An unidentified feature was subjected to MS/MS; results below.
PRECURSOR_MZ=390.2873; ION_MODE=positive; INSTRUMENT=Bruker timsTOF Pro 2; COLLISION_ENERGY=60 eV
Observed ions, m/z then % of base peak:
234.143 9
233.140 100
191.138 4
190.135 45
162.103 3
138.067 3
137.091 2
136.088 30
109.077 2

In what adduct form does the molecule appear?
[M+H]+
What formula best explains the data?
C21H35N5O2
Assigned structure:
Cc1cc(N2CCC(NC(=O)N3CCC(OCC(C)C)CC3)CC2)nc(C)n1
Can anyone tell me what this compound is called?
N-[1-(2,6-dimethylpyrimidin-4-yl)piperidin-4-yl]-4-(2-methylpropoxy)piperidine-1-carboxamide
